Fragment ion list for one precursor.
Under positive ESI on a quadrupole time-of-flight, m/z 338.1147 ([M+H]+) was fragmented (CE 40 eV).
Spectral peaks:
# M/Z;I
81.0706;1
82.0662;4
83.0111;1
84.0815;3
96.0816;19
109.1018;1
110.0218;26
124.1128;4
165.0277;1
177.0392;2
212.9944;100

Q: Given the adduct [M+H]+, what is the neutral mass? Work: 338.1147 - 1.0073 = 337.1074 Da.
69 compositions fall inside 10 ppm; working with C13H18F3N3O2S (+0.7 ppm; RDBE 5).
My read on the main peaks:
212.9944 C5H4F3N2O2S+, loss of C8H15N
124.1128 C8H14N+, loss of C5H5F3N2O2S
96.0816 C6H10N+, loss of C7H9F3N2O2S
82.0662 C5H8N+, loss of C8H11F3N2O2S
Substructure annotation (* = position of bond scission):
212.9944 *S(=O)(=O)c1cnn(CC(F)(F)F)c1
124.1128 *N1CCCC(C2CC2)C1
82.0662 *C1CCCN(*)C1
Result: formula C13H18F3N3O2S, SMILES O=S(=O)(c1cnn(CC(F)(F)F)c1)N1CCCC(C2CC2)C1
